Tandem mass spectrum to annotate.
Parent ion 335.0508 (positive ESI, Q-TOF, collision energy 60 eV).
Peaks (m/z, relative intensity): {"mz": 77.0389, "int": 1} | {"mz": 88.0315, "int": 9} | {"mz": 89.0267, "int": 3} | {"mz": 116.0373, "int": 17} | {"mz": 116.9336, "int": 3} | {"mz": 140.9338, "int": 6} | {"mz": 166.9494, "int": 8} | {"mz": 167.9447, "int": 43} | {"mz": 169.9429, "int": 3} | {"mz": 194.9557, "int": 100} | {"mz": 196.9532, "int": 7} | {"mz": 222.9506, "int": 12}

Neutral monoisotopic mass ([M+H]+): 335.0508 - 1.0073 = 334.0435 Da
Allowing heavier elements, C14H15BrN4O fits at +1.8 ppm (RDBE 9).
Going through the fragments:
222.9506 C8H4BrN2O+, loss of C6H12N2
194.9557 C7H4BrN2+, loss of C7H12N2O
116.0373 C7H4N2+, loss of C7H12BrN2O
Here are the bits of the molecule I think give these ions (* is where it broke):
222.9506 *C(=O)c1ccc2c(Br)cnn2c1
194.9557 *c1ccc2c(Br)cnn2c1
116.0373 *c1ccc2c(*)cnn2c1
The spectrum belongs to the C14H15BrN4O compound NC12CCC1CN(C(=O)c1ccc3c(Br)cnn3c1)C2.
